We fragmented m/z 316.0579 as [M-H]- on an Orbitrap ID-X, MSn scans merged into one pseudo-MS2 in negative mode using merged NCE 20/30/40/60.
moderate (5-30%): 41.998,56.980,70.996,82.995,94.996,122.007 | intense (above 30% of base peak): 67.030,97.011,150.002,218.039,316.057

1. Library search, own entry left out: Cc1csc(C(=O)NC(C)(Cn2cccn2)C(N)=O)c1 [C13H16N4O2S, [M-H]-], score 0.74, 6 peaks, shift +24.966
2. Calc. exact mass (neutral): 317.0657
3. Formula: C15H15N3OS2
4. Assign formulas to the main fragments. 218.039 C10H8N3OS-; 150.002 C7H4NOS-; 97.011 C5H5S-; 67.030 C3H3N2-; 41.998 CNO-
5. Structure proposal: Cc1csc(C(=O)NCC(c2ccsc2)n2cccn2)c1
